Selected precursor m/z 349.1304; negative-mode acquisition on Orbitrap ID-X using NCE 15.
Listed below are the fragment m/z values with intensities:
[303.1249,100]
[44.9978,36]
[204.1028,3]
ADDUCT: [M+HCOO]-
NEUTRAL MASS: 304.1324
FORMULA: C18H16N4O
NAME: N-[(1-METHYL-1H-1,3-BENZODIAZOL-5-YL)METHYL]-1H-INDOLE-6-CARBOXAMIDE
SMILES: Cn1cnc2cc(CNC(=O)c3ccc4cc[nH]c4c3)ccc21
